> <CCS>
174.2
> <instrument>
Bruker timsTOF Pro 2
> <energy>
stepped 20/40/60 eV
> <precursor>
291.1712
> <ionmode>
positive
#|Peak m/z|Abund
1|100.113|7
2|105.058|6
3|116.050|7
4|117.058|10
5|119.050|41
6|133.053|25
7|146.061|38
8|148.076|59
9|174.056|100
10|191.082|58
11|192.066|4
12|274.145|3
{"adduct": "[M+H]+", "formula": "C16H22N2O3", "groups": "amide, alcohol, methoxy, benzene ring, indole", "smiles": "CCCC(C)(CO)NC(=O)c1cc2cc(OC)ccc2[nH]1"}
